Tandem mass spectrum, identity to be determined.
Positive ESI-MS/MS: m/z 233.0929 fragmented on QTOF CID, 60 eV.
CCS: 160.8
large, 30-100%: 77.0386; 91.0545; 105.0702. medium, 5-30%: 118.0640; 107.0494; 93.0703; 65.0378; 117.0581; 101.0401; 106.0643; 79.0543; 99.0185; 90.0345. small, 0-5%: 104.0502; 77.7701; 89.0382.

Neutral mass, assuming [M+H-CH3OH]+: 233.0929 + 31.0189 = 264.1118 Da.
For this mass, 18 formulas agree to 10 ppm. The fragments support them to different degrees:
C10H17FN2O5 -1.2 ppm, 92%
C13H16N2O4 +3.1 ppm, 99%
C11H13FN6O -6.2 ppm, 92%
C7H17N6O3P +7.1 ppm, 91%
C10H20N2O4S -9.6 ppm, 89%
C13H16N2O4 explains the most fragment signal, so it is taken as the formula (+3.1 ppm, 7 rings plus double bonds).
Peak-by-peak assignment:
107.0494 C7H7O+, loss of C5H6N2O2
105.0702 C8H9+, loss of C4H4N2O3
93.0703 C7H9+, loss of C5H4N2O3
91.0545 C7H7+, loss of C5H6N2O3
77.0386 C6H5+, loss of C6H8N2O3; phenyl
Pieces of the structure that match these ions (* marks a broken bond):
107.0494 *Oc1ccccc1C
93.0703 *c1ccccc1C
91.0545 *c1ccccc1C
77.0386 *c1ccccc1*
Answer: C13H16N2O4, COCc1nn(CCOc2ccccc2C)c(=O)o1
